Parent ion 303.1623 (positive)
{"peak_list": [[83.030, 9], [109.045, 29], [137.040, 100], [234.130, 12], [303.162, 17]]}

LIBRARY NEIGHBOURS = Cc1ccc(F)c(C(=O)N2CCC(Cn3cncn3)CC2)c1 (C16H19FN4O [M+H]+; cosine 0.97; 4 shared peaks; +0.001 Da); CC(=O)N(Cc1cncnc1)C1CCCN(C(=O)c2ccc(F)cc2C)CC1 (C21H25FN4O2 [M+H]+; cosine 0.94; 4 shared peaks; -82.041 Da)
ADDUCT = [M+H]+
CANDIDATE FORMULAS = C18H23ClN2 (+0.2 ppm), C16H19FN4O (+2.4 ppm), C11H22N6O2S (+8.4 ppm); 23 CHNOPSFCl formulas within 10 ppm
FORMULA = C16H19FN4O
SMILES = Cc1cccc(C(=O)N2CCC(Cn3cncn3)CC2)c1F
NAME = 1-(2-fluoro-3-methylbenzoyl)-4-[(1H-1,2,4-triazol-1-yl)methyl]piperidine
INSTRUMENT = Bruker timsTOF Pro 2
COLLISION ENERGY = 20/40/60 eV combined
CCS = 170.7
